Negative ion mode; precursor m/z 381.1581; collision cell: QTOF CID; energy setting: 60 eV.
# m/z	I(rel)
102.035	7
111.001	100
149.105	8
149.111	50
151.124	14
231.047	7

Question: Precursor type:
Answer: [M+HCOO]-
Question: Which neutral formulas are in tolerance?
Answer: C18H25ClN2O2 (-1.7 ppm), C15H26ClFN2O3 (-5.1 ppm), C12H17FN10O (+8.4 ppm); 41 CHNOPSFCl formulas within 10 ppm
Question: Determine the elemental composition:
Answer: C18H25ClN2O2
Question: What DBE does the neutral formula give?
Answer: 7
Question: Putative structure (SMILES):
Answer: CC(O)C(=O)NC(c1ccc(Cl)cc1)C1CC2CCC(C1)N2C
